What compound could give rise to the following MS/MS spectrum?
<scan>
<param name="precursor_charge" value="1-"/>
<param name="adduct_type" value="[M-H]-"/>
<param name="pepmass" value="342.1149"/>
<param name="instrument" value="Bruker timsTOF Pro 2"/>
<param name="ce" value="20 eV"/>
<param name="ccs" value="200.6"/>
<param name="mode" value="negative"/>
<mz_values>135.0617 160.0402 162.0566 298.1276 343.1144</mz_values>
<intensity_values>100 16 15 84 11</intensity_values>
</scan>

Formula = C19H18FNO4
Smiles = COc1cc(CNC(=O)C2(c3cccc(F)c3)CC2)ccc1C(=O)O
